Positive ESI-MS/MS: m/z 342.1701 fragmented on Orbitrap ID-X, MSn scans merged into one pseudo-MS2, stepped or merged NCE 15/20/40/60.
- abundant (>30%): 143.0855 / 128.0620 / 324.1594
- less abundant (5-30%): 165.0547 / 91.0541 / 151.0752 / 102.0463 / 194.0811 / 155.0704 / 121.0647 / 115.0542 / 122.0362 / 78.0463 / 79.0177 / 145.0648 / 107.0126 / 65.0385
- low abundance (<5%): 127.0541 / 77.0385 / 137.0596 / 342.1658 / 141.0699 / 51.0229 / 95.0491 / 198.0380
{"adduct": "[M+H]+", "neutral_mass": "341.1627", "formula": "C20H23NO4", "smiles": "COc1cc(OC)cc(C(=O)NCC2(O)CCc3ccccc3C2)c1"}
